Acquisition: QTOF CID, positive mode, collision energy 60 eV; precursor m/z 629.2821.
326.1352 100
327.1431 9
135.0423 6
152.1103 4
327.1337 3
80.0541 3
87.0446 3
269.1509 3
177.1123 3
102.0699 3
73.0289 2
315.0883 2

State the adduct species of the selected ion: [2M+Na]+. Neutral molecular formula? C17H21NO4. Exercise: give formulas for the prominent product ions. 326.1352 C17H21NNaO4+; 135.0423 C6H8NaO2+; 87.0446 C4H7O2+. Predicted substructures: carboxylic acid, amide, methoxy, benzene ring, piperidine. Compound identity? 1-(2-methoxybenzoyl)-octahydro-1H-cyclopenta[b]pyridine-4-carboxylic acid. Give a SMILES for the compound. COc1ccccc1C(=O)N1CCC(C(=O)O)C2CCCC21.
